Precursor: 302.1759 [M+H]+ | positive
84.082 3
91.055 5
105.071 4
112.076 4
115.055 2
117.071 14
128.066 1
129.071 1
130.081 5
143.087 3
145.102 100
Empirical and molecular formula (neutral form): C18H23NO3. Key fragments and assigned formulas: 145.102 C11H13+, 117.071 C9H9+, 91.055 C7H7+. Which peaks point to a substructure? 91.055 = benzyl/tropylium; 84.082 = tetrahydropyridinium (piperidine type). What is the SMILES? CC1(C(=O)N2CCC(C(=O)O)CC2)CCCc2ccccc21. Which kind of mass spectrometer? Bruker timsTOF Pro 2. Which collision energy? 40 eV. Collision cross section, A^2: 169.1.
